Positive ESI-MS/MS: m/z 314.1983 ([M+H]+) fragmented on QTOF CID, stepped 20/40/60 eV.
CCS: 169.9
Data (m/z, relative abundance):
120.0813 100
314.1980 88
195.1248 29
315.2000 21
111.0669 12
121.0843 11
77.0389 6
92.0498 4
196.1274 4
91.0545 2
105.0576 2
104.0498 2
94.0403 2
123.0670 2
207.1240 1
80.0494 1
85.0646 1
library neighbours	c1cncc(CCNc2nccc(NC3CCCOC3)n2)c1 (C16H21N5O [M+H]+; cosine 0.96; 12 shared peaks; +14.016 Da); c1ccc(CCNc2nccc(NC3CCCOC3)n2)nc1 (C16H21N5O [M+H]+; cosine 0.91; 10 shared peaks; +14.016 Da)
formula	C17H23N5O
fragments	195.1248 C9H15N4O+; 120.0813 C8H10N+; 111.0669 C4H7N4+; 92.0498 C6H6N+; 77.0389 C6H5+
groups	pyridine, pyrimidine
name	N2-[2-(6-methylpyridin-3-yl)ethyl]-N4-(oxan-3-yl)pyrimidine-2,4-diamine
smiles	Cc1ccc(CCNc2nccc(NC3CCCOC3)n2)cn1
